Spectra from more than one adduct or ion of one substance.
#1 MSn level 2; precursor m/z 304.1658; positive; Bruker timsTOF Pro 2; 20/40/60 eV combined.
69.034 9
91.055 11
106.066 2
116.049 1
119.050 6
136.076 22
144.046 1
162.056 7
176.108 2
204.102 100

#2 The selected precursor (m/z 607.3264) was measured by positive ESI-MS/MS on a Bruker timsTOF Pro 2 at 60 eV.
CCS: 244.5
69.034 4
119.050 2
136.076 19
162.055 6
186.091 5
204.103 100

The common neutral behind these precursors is 303.1585 from 304.1658 as [M+H]+; 303.1596 from 607.3264 as [2M+H]+.
Formula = C16H21N3O3
Fragments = from the [2M+H]+ precursor, 204.103 C12H14NO2+, 186.091 C12H12NO+, 162.055 C9H8NO2+, 136.076 C8H10NO+, 69.034 C4H5O+
Smiles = CCC1Oc2cc(C(C)NC(=O)NC3CC3)ccc2NC1=O
